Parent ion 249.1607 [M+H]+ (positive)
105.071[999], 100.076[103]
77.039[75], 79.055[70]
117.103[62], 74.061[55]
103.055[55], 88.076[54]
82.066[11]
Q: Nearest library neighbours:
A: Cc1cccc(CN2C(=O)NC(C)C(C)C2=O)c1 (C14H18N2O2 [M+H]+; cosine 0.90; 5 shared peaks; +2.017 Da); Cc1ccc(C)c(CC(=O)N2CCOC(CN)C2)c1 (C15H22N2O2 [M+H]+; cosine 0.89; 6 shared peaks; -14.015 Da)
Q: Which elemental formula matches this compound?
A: C14H20N2O2
Q: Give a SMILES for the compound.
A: C1(CN)CN(C(=O)Cc2cccc(C)c2)CCO1
Q: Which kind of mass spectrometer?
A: Bruker timsTOF Pro 2
Q: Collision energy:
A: 40 eV
Q: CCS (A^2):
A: 156.0
